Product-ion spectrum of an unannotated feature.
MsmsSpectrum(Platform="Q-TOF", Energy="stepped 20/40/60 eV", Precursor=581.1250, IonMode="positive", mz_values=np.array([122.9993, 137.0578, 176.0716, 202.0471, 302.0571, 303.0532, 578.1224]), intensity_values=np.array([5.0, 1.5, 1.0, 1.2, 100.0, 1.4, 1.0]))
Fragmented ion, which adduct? [2M+Na]+
Neutral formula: C12H13N3O3S
Inferred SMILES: COc1ccc(CNC(=O)Nc2nccs2)cc1O
